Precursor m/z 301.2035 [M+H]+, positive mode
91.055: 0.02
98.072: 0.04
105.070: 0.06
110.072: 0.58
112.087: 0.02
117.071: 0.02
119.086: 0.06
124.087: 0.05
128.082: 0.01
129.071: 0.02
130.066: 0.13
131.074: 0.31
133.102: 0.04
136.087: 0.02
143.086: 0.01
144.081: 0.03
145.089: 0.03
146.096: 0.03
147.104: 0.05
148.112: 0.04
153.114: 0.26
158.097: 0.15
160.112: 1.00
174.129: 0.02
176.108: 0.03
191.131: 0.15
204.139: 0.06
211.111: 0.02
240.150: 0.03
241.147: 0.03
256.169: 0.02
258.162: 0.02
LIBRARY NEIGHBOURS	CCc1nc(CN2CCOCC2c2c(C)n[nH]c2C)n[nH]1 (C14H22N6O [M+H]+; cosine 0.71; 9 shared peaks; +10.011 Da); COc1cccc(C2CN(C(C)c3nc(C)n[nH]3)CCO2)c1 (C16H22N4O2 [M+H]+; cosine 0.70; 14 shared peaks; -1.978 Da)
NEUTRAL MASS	300.1950
CANDIDATE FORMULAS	C15H29N2O2P (-1.5 ppm), C9H26ClFN8 (+3.1 ppm), C17H24N4O (+4.0 ppm), C17H32S2 (+5.6 ppm), C16H28O5 (+8.5 ppm); 11 CHNOPSFCl formulas within 10 ppm
FORMULA	C17H24N4O
PRECURSOR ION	C17H25N4O+
FRAGMENTS	204.139 C13H18NO+, 160.112 C11H14N+, 158.097 C11H12N+, 153.114 C7H13N4+, 131.074 C9H9N+, 130.066 C9H8N+, 119.086 C9H11+, 110.072 C5H8N3+
SMILES	CCc1ccc(C2CN(Cc3n[nH]c(CC)n3)CCO2)cc1
INSTRUMENT	Bruker timsTOF Pro 2
COLLISION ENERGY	40 eV
